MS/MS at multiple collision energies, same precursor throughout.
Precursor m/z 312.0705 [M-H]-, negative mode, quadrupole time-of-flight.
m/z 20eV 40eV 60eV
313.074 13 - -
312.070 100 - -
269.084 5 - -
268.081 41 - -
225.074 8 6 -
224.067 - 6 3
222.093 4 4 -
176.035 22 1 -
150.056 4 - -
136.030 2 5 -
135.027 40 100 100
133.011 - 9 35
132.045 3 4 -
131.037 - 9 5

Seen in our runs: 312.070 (C17H14NO3S-) tops the low-energy scan, 135.027 (C8H7S-) tops the high-energy scan.
- Fragment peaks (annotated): 268.081 C16H14NOS-; 176.035 C9H6NO3-; 135.027 C8H7S-; 133.011 C8H5S-
- Which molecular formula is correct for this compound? C17H15NO3S
- SMILES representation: O=C(O)c1cccc(CNC(=O)C2CSc3ccccc32)c1
